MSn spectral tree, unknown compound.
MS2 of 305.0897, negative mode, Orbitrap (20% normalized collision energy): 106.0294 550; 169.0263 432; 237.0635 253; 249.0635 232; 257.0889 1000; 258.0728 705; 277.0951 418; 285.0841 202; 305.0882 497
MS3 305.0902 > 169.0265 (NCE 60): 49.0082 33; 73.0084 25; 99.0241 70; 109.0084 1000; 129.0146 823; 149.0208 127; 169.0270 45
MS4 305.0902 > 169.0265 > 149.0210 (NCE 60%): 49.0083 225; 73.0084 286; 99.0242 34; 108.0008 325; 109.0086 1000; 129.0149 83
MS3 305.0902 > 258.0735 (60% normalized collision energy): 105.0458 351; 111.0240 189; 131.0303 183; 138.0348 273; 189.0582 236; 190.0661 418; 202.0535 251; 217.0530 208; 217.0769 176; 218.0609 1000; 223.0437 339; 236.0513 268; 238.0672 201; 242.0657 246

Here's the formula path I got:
C16H12F3N2O- -(C7H8N2O)-> C9H4F3- -(FH)-> C9H3F2-
C16H12F3N2O- -(CH2FN)-> C15H10F2NO-
ADDUCT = [M-H]-
FORMULA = C16H13F3N2O
SMILES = N#CC1(CC(=O)NCC#Cc2ccc(C(F)(F)F)cc2)CC1
